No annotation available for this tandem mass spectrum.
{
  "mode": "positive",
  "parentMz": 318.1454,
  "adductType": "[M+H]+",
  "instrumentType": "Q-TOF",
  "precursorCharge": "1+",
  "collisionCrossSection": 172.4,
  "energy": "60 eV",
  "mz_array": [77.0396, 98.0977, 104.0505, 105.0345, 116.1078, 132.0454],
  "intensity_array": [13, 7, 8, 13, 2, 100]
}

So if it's [M+H]+, the molecule itself is 318.1454 - 1.0073 = 317.1381 Da.
Formula: C16H19N3O4, +1.8 ppm, RDBE 9 (one of 41 candidates at 10 ppm).
Can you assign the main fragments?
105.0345 C7H5O+, loss of C9H15N3O3
104.0505 C7H6N+, loss of C9H14N2O4
98.0977 C6H12N+, loss of C10H8N2O4
77.0396 C6H5+, loss of C10H15N3O4; phenyl
Assign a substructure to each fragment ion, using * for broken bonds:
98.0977 *C1CCN(*)CC1C
Pretty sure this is CC1CN(C(=O)Cn2c(=O)[nH]c(=O)c3ccccc32)CCC1O - formula checks out as C16H19N3O4.
